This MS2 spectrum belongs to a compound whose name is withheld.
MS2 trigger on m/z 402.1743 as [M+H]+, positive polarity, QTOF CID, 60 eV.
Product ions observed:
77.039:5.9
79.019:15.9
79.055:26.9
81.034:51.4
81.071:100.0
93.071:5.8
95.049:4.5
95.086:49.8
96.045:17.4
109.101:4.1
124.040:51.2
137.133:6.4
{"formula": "C22H27NO4S", "smiles": "CC1(C)C2CCC1(C)C(NC(=O)c1ccc(CS(=O)(=O)c3ccccc3)o1)C2", "name": "5-[(benzenesulfonyl)methyl]-N-{1,7,7-trimethylbicyclo[2.2.1]heptan-2-yl}furan-2-carboxamide"}
